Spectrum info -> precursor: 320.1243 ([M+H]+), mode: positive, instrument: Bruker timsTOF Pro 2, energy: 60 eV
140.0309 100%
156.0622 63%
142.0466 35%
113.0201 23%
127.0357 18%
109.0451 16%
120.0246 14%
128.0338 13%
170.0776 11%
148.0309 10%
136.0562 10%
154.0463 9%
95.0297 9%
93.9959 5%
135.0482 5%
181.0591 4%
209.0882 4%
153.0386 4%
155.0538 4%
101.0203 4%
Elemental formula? C13H19F2N3O2S
Which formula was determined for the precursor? C13H20F2N3O2S+
Major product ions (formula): 156.0622 C8H8F2N+; 142.0466 C7H6F2N+; 140.0309 C7H4F2N+
Give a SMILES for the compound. CNS(=O)(=O)N1CCN(c2ccc(F)cc2F)CCC1C
